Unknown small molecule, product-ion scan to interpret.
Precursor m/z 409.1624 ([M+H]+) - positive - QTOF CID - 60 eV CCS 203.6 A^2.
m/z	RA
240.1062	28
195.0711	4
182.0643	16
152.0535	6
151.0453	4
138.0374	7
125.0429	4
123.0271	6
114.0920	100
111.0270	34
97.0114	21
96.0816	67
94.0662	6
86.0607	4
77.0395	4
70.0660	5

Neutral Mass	408.1541
Formula	C20H28N2O3S2
Rdbe	8
Smiles	OC(CCN1CCOC(c2ccsc2)C1)CN1CCOC(c2ccsc2)C1
Name	1,4-bis[2-(thiophen-3-yl)morpholin-4-yl]butan-2-ol
